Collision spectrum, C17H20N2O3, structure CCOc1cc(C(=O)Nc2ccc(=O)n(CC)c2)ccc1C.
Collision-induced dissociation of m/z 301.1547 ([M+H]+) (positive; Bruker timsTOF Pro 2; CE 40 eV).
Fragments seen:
BEGIN PEAKS
(135.045 1.00) C8H7O2+
(163.077 0.48) C10H11O2+
(273.124 0.19) C15H17N2O3+
(137.036 0.16) C6H5N2O2+
(245.093 0.13) C13H13N2O3+
(227.083 0.13) C13H11N2O2+
(107.050 0.10) C7H7O+
(301.156 0.10) C17H21N2O3+
(91.055 0.07) C7H7+
(135.082 0.07) C9H11O+
(165.067 0.06) C8H9N2O2+
(112.040 0.06)
END PEAKS
CCS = 181.6
